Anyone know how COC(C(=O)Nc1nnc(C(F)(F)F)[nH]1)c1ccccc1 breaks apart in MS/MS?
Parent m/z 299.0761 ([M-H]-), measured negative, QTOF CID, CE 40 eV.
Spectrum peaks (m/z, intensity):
103.011 <2%> (C3HF2N2-)
150.016 <6%>
151.023 <100%> (C3H2F3N4-)
177.003 <47%> (C4F3N4O-)
